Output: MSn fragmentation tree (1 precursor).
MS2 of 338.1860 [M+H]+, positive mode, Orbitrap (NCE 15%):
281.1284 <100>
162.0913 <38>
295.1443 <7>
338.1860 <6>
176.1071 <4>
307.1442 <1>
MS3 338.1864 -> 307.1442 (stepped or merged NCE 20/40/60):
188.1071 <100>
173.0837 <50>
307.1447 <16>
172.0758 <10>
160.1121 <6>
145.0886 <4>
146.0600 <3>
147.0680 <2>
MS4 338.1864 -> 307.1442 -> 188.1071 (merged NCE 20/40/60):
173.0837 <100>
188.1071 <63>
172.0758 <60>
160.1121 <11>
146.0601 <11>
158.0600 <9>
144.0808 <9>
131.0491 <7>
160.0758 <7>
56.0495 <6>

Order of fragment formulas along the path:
C20H24N3O2+ -(CH5N)-> C19H19N2O2+ -(C7H5NO)-> C12H14NO+
FORMULA: C20H23N3O2
SMILES: CN1CCC2(C)c3cc(OC(=O)Nc4ccccc4)ccc3N(C)C12
NAME: Phenserine
